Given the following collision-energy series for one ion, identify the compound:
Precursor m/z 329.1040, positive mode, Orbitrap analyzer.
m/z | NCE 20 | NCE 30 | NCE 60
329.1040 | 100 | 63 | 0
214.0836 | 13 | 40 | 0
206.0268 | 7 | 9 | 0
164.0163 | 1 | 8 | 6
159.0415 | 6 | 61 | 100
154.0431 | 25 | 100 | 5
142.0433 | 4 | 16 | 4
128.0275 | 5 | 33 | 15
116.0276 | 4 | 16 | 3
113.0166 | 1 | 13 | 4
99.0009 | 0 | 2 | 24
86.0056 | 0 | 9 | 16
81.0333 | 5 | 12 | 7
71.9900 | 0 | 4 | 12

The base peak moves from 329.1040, C14H16F3N4S+, at the lowest energy to 159.0415, C8H6F3+, at the highest.
Which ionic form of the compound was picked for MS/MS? [M+H]+. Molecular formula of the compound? C14H15F3N4S. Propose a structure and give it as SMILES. Cc1nnc(N2CC(NCc3cccc(C(F)(F)F)c3)C2)s1.
